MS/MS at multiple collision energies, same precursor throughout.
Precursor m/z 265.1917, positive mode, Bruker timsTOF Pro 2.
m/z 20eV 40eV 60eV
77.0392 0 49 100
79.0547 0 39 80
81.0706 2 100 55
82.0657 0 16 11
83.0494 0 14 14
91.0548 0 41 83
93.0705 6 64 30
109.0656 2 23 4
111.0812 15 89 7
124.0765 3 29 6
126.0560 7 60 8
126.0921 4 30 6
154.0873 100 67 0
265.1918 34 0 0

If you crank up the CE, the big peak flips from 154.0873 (C8H12NO2+) to 77.0392 (C6H5+).
{"adduct": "[M+H]+", "fragments": "154.0873 C8H12NO2+; 126.0921 C7H12NO+; 126.0560 C6H8NO2+; 124.0765 C7H10NO+; 111.0812 C7H11O+; 109.0656 C7H9O+; 93.0705 C7H9+; 91.0548 C7H7+", "formula": "C15H24N2O2", "smiles": "C1(NC(=O)N2CCC3(CCOC3)C2)CC12CCCC2"}
